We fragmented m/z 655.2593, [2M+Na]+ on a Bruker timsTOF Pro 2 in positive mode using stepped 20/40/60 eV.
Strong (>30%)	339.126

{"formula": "C16H20N4OS", "precursor_ion": "C32H40N8NaO2S2+", "fragments": "339.126 C16H20N4NaOS+", "rdbe": "9"}
